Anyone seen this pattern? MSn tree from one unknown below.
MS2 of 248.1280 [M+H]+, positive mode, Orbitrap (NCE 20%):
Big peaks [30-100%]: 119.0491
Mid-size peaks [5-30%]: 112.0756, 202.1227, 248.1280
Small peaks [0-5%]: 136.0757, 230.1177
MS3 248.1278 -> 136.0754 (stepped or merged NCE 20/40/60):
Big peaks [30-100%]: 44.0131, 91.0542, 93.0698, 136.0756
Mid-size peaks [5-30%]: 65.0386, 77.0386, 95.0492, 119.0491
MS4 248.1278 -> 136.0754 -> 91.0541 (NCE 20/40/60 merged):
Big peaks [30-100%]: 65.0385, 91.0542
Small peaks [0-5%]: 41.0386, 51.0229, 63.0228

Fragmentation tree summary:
C14H18NO3+ -(C6H8O2)-> C8H10NO+ -(CH3NO)-> C7H7+
{"formula": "C14H17NO3", "smiles": "C1(NC(=O)c2cccc(C)c2)CCC(C(=O)O)C1", "name": "3-(3-methylbenzamido)cyclopentane-1-carboxylic acid"}
